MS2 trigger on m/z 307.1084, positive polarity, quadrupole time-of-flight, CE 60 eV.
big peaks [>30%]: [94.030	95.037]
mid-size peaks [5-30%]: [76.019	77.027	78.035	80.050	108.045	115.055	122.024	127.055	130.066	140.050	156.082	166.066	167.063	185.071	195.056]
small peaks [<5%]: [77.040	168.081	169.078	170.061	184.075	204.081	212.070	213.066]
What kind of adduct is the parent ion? [M+H]+
Which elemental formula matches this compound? C18H14N2O3
Translate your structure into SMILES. O=C(Nc1ccccc1Oc1ccccc1)c1cc[nH]c(=O)c1
